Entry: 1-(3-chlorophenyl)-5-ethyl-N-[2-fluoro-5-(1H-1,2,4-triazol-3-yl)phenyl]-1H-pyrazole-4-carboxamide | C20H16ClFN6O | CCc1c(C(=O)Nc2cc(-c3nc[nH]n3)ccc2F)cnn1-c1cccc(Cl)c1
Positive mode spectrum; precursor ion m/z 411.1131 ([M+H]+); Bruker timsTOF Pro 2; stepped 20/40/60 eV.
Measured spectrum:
# s, > 30 %
411.1143, 233.0483
# m, 5–30 %
218.0245, 207.0692, 166.0422
# w, ≤ 5 %
217.0169, 205.0519, 197.0715, 190.0299, 179.0376, 169.0767, 150.0112, 111.0000
